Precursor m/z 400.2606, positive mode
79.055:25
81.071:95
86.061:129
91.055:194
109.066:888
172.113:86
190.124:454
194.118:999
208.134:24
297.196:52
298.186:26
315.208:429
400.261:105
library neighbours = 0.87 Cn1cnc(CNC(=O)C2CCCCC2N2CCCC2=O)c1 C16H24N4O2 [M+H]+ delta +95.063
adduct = [M+H]+
formula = C23H33N3O3
precursor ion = C23H34N3O3+
fragments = 315.208 C19H27N2O2+; 194.118 C11H16NO2+; 190.124 C12H16NO+; 172.113 C12H14N+; 109.066 C7H9O+; 91.055 C7H7+; 86.061 C4H8NO+; 81.071 C6H9+
groups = amide, lactam, alcohol, tertiary amine, benzene ring, pyrrolidine
smiles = O=C(NCC1CC(O)CN1Cc1ccccc1)C1CCCCC1N1CCCC1=O
instrument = Bruker timsTOF Pro 2
collision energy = 40 eV
ccs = 191.2
